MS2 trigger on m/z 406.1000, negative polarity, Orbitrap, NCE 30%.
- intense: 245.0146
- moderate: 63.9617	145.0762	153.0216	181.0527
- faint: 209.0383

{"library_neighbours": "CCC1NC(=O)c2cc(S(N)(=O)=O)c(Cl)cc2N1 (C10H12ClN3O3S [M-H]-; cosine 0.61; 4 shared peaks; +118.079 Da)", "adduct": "[M-H]-", "neutral_mass": "407.1070", "candidate_formulas": "C17H16ClF2N7O (0.0 ppm), C18H19F5NO2P (-0.2 ppm), C19H22ClN3O3S (+0.6 ppm), C12H21F3N3O7P (+0.9 ppm); 90 CHNOPSFCl formulas within 5 ppm", "formula": "C19H22ClN3O3S", "precursor_ion": "C19H21ClN3O3S-", "smiles": "O=C(NCCCc1ccccc1)Nc1ccc(Cl)c(N2CCCS2(=O)=O)c1"}
